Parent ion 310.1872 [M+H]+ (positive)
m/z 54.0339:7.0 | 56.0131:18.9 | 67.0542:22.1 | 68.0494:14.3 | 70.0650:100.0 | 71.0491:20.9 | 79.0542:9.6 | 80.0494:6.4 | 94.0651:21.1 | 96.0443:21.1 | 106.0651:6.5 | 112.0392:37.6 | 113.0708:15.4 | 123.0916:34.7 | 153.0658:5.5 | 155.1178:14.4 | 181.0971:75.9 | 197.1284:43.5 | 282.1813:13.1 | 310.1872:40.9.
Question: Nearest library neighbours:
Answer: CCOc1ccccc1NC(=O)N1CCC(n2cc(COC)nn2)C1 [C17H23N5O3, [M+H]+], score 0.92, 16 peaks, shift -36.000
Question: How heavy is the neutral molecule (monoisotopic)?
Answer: 309.1801
Question: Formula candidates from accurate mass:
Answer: C12H25F2N5S (+0.2 ppm), C14H23N5O3 (-0.5 ppm), C9H24ClN9O (+2.2 ppm), C13H27NO7 (+3.8 ppm), C11H24FN5O4 (-4.2 ppm); 6 CHNOPSFCl formulas within 5 ppm
Question: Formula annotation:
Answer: C14H23N5O3
Question: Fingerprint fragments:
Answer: 70.0650 = pyrrolinium (proline/pyrrolidine immonium)
Question: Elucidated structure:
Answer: C1CC(NC(=O)N2CCC(n3cc(COC)nn3)C2)CCO1
Question: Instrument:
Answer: Orbitrap ID-X, MSn scans merged into one pseudo-MS2
Question: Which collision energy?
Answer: stepped or merged NCE 15/20/40/60
